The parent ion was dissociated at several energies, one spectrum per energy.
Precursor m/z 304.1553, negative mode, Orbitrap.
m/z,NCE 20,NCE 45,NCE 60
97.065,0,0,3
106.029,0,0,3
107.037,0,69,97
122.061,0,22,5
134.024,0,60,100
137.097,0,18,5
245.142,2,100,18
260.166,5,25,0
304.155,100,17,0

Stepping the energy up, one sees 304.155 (C17H22NO4-) lose its lead to 134.024 (C7H4NO2-).
adduct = [M-H]-
formula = C17H23NO4
smiles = C1(C)(C(=O)O)CCC(C(=O)Nc2ccc(OC)cc2)C1(C)C
